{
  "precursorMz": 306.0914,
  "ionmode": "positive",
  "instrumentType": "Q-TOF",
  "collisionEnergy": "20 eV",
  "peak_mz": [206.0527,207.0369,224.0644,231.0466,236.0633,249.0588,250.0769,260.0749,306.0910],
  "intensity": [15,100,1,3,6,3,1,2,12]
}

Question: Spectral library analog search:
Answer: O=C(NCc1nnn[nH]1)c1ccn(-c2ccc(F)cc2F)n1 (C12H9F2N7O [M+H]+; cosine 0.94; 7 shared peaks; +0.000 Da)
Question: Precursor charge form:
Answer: [M+H]+
Question: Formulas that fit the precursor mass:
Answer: C12H9F2N7O (+1.5 ppm), C19H12FNO2 (-3.6 ppm), C12H12FN7S (-5.8 ppm), C13H18Cl2FN3 (-6.7 ppm), C7H15F3N5O3P (-7.7 ppm); 52 CHNOPSFCl formulas within 10 ppm
Question: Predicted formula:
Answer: C12H9F2N7O
Question: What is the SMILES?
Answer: O=C(NCc1nnn[nH]1)c1ccn(-c2c(F)cccc2F)n1
Question: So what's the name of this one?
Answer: 1-(2,6-difluorophenyl)-N-[(1H-1,2,3,4-tetrazol-5-yl)methyl]-1H-pyrazole-3-carboxamide
